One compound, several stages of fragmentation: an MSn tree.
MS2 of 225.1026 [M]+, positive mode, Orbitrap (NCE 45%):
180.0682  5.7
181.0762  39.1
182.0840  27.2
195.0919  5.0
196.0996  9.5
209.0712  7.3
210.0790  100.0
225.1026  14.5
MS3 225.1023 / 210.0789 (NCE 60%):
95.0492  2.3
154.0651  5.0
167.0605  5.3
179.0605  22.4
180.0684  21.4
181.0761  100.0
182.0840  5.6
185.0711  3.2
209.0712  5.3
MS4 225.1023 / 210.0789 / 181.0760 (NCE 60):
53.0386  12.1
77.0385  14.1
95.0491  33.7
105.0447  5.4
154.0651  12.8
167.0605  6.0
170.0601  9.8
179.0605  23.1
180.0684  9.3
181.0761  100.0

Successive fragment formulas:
C14H13N2O+, minus CH3 gives C13H10N2O+, minus CHO gives C12H9N2+
Deduce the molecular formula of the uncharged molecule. C14H13N2O+
Chemotaxonomic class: Organoheterocyclic compounds > Diazanaphthalenes > Benzodiazines
What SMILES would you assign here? COc1cccc2c1nc1ccccc1[n+]2C
Identified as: 1-methoxy-5-methylphenazin-5-ium
